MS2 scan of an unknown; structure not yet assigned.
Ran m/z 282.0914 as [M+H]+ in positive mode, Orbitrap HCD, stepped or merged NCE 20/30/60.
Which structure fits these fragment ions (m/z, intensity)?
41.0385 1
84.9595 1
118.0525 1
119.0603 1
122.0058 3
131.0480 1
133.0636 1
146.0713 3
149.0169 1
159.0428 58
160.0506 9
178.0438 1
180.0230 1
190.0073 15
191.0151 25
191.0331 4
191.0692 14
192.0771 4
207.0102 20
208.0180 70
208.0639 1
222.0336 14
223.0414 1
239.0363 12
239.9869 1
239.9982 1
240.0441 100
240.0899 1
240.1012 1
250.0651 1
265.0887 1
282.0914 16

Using [M+H]+, the arithmetic 282.0914 - 1.0073 gives 281.0841 Da for M.
Q: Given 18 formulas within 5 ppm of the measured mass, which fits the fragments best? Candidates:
C12H12F5NO +0.8 ppm, 79%
C10H9F2N7O +1.6 ppm, 56%
C6H14F3N3O6 +2.3 ppm, 67%
C12H15N3O3S +2.5 ppm, 99%
C11H17ClFNO4 +3.9 ppm, 67%
m/z 190.0073 unexplained by C12H12F5NO; explained by C12H15N3O3S as C8H4N3OS+.
Taking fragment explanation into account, C12H15N3O3S ranks highest (+2.5 ppm; RDBE 7).
Product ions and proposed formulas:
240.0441 C9H10N3O3S+, loss of propene (C3H6)
239.0363 C9H9N3O3S+, loss of C3H7
222.0336 C9H8N3O2S+, loss of C3H8O
208.0180 C8H6N3O2S+, loss of C4H10O
192.0771 C9H10N3O2+, loss of C3H6OS
190.0073 C8H4N3OS+, loss of C4H12O2
160.0506 C8H6N3O+, loss of C4H10O2S
159.0428 C8H5N3O+, loss of C4H11O2S
Assign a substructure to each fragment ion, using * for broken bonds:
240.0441 *[S+]([O-])c1ccc2nc(NC(=O)OC)[nH]c2c1
239.0363 *[S+]([O-])c1ccc2nc(NC(=O)OC)[nH]c2c1
222.0336 *[S+](*)c1ccc2nc(NC(=O)OC)[nH]c2c1
208.0180 *C(=O)Nc1nc2ccc([S+](*)[O-])cc2[nH]1
Compound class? Organoheterocyclic compounds / Benzimidazoles
Taken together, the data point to Ricobendazole (C12H15N3O3S; CCC[S+]([O-])c1ccc2nc(NC(=O)OC)[nH]c2c1).
